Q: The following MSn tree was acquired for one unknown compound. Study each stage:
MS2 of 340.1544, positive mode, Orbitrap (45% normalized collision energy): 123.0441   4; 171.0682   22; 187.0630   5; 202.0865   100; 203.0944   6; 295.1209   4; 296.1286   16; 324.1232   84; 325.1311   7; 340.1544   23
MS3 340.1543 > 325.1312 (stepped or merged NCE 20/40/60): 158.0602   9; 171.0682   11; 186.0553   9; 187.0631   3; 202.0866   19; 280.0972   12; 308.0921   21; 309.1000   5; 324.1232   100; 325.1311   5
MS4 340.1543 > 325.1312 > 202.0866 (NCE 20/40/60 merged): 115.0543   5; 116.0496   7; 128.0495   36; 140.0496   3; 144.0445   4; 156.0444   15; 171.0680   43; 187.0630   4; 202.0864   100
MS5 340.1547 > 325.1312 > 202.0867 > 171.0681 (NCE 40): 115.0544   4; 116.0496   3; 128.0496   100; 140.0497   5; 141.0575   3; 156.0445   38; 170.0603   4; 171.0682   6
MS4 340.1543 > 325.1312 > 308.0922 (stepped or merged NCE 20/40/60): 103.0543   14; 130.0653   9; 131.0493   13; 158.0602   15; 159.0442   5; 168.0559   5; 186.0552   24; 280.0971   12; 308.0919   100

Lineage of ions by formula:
C20H22NO4+ -(CH3)-> C19H19NO4+ -(C7H7O2)-> C12H12NO2+ -(CH3O)-> C11H9NO+
C20H22NO4+ -(CH3)-> C19H19NO4+ -(CH5)-> C18H14NO4+
{"adduct": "[M+H]+", "formula": "C20H21NO4", "name": "papaverine", "smiles": "COc1ccc(Cc2nccc3cc(OC)c(OC)cc23)cc1OC", "main_family": "Papaveraceae"}
